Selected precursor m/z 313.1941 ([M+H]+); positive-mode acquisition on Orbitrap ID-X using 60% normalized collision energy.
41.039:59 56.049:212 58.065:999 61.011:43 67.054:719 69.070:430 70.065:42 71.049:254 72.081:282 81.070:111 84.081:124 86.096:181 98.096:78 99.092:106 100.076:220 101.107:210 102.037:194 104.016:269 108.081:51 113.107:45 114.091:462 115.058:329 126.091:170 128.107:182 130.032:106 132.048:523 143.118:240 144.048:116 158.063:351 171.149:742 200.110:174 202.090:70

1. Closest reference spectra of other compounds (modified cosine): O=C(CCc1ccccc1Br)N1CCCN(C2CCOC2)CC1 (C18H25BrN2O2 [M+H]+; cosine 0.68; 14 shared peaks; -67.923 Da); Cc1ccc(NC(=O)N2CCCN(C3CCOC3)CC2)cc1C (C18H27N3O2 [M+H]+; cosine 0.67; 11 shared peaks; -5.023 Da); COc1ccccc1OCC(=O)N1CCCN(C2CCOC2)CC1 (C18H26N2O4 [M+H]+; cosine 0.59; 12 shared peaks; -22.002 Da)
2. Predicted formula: C16H28N2O2S
3. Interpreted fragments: 171.149 C9H19N2O+; 67.054 C5H7+; 58.065 C3H8N+
4. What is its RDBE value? 4
5. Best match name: 2-(cyclopentylsulfanyl)-1-[4-(oxolan-3-yl)-1,4-diazepan-1-yl]ethan-1-one
6. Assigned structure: O=C(CSC1CCCC1)N1CCCN(C2CCOC2)CC1
